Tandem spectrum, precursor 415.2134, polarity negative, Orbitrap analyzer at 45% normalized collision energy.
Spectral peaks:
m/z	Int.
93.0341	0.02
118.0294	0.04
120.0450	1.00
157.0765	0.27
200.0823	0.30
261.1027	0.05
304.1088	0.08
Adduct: [M-H]-
Formula: C25H28N4O2
Smiles: Cc1[nH]c(-c2ccccc2)nc1C(=O)NC1CC2(CCN(C)CC2)Oc2ccccc21
